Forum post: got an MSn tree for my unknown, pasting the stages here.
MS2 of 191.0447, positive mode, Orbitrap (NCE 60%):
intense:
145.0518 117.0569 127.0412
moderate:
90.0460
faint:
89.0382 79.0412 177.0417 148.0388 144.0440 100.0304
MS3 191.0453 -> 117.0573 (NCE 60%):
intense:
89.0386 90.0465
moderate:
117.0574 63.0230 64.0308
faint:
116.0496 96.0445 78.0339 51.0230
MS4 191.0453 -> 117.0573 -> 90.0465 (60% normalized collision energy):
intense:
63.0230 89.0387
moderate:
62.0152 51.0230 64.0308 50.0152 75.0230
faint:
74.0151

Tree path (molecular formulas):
C9H7N2O3+ -(CNO3)-> C8H7N+ -(CHN)-> C7H6+
adduct: [M+H]+
formula: C9H6N2O3
class: Quinolines and derivatives / Nitroquinolines and derivatives
name: Nitroxoline
smiles: O=[N+]([O-])c1ccc(O)c2ncccc12
